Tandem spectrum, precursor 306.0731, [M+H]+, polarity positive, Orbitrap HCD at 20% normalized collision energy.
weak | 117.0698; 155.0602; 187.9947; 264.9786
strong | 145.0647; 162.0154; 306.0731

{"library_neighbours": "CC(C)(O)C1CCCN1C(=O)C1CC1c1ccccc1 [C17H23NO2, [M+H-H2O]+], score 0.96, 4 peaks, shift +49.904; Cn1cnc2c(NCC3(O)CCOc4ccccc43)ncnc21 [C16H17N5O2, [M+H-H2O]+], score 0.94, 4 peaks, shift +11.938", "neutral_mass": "305.0657", "formula": "C14H15N3OS2", "precursor_ion": "C14H16N3OS2+", "rdbe": "9", "smiles": "CCSc1nnc(NC(=O)C2CC2c2ccccc2)s1"}
